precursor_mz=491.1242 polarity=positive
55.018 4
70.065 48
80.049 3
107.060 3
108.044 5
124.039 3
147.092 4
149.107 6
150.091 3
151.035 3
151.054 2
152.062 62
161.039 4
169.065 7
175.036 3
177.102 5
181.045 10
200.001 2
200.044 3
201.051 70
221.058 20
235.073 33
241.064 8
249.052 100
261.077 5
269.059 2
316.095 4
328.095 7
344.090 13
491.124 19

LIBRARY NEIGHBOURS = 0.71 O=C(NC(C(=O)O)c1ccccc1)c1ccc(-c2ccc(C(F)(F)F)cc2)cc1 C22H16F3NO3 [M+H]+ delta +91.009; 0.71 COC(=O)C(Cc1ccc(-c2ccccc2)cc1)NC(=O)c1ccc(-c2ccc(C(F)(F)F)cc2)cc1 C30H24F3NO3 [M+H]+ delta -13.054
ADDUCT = [M+H]+
NEUTRAL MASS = 490.1174
CANDIDATE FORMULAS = C24H21F3N2O4S (-1.0 ppm), C18H24Cl2F4N4O3 (+1.6 ppm), C25H25F2O4PS (-2.0 ppm), C20H33Cl2FO4S2 (-2.5 ppm); 249 CHNOPSFCl formulas within 5 ppm
FORMULA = C24H21F3N2O4S
RDBE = 14
SMILES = O=C(Cn1cc(S(=O)(=O)N2CCCC2)ccc1=O)c1ccc(-c2cccc(C(F)(F)F)c2)cc1
NAME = TBOPP
INSTRUMENT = Orbitrap ID-X, MSn scans merged into one pseudo-MS2
COLLISION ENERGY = NCE 20/30/40/45/60 merged
